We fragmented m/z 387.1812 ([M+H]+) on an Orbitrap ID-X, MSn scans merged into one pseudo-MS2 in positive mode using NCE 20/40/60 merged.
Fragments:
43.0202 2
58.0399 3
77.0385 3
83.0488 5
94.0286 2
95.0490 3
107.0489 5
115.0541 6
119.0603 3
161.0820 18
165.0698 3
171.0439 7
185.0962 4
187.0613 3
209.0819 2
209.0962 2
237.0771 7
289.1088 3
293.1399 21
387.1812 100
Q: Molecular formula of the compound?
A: C23H22N4O2
Q: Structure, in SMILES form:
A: CC1(C)CC(=O)C2=C(C1)Nc1nc(-c3ccccc3)nn1C2c1cccc(O)c1
